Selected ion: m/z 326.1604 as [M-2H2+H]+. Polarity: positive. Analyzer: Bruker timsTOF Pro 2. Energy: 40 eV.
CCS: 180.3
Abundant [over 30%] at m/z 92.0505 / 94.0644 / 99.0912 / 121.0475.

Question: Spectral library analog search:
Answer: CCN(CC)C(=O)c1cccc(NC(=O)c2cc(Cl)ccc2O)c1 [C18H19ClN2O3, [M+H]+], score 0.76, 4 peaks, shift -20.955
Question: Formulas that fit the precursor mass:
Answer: C16H27NO6 (+1.8 ppm), C17H23N5O2 (-2.3 ppm), C9H25ClFN9O (-3.2 ppm); 27 CHNOPSFCl formulas within 10 ppm
Question: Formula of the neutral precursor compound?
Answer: C17H23N5O2
Question: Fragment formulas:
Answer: 99.0912 C5H11N2+; 94.0644 C6H8N+; 92.0505 C6H6N+
Question: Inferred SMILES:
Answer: COC1CC(C(=O)Nc2ccn(CCc3ccncc3)n2)N(C)C1
Question: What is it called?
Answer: (2S,4S)-4-methoxy-1-methyl-N-{1-[2-(pyridin-4-yl)ethyl]-1H-pyrazol-3-yl}pyrrolidine-2-carboxamide
